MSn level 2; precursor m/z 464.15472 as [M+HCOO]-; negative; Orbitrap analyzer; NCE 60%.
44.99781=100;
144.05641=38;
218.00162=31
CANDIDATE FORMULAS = C14H22FN7O7 (+0.1 ppm), C20H20F3N5O2 (-0.9 ppm), C25H25NO3S (+2.4 ppm), C16H32Cl2FN3O2S (-2.7 ppm), C20H32Cl2NO2P (+4.2 ppm); 74 CHNOPSFCl formulas within 5 ppm
FORMULA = C20H20F3N5O2
SMILES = CC(NCc1nc2ccc(Oc3cc(F)c(F)c(F)c3)nc2n1C1CCC1)C(N)=O
